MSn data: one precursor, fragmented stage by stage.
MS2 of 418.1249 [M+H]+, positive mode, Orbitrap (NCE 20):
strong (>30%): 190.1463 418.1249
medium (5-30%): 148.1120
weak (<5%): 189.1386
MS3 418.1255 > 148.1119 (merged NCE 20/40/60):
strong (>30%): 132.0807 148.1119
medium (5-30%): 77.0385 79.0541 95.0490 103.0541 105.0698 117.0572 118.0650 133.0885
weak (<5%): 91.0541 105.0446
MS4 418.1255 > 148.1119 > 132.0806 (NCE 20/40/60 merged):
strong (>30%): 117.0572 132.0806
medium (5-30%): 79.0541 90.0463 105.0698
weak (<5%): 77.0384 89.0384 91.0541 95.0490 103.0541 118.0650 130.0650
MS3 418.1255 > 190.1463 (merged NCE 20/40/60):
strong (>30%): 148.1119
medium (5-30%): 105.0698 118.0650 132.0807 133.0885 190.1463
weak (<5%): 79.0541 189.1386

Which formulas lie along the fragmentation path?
C20H24N3O3S2+ -(C10H10N2O3S2)-> C10H14N+ -(CH4)-> C9H10N+
C20H24N3O3S2+ -(C8H6NO3S2)-> C12H18N2+
Q: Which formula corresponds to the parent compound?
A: C20H23N3O3S2
Q: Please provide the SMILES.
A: C1CN(c2ccc(C)cc2C)CCN1S(=O)(=O)c1cc(-c2cc(C)no2)cs1
Q: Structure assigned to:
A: 1-(2,4-DIMETHYLPHENYL)-4-{[4-(3-METHYL-1,2-OXAZOL-5-YL)THIOPHEN-2-YL]SULFONYL}PIPERAZINE
